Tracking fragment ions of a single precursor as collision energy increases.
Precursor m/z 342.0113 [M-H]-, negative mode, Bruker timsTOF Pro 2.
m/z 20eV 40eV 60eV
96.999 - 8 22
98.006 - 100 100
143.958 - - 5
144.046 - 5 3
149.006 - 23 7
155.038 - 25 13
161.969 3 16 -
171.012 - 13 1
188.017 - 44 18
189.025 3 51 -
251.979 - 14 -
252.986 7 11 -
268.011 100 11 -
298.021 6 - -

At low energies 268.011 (C11H10NO3S2-) dominates the spectrum; 98.006 (C4H4NS-) does so at high energies.
formula: C13H13NO6S2
smiles: COc1cc(S(=O)(=O)Nc2ccsc2)cc(C(=O)O)c1OC
name: 2,3-dimethoxy-5-[(thiophen-3-yl)sulfamoyl]benzoic acid
